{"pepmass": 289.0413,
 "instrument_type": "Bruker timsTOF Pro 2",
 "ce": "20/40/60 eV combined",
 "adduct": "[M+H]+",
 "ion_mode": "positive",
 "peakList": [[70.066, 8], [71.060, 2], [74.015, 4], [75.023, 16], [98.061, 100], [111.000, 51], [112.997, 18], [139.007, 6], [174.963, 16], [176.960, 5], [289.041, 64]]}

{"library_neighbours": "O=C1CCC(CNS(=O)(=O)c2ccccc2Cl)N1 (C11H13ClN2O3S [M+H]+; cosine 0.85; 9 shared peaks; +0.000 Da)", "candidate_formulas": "C11H13ClN2O3S (+1.7 ppm), C9H15ClF2N2S2 (+2.4 ppm), C7H12ClF2N4O2P (-4.9 ppm), C7H13ClN2O8 (-7.0 ppm); 57 CHNOPSFCl formulas within 10 ppm", "formula": "C11H13ClN2O3S", "smiles": "CN1CC(NS(=O)(=O)c2ccccc2Cl)CC1=O"}
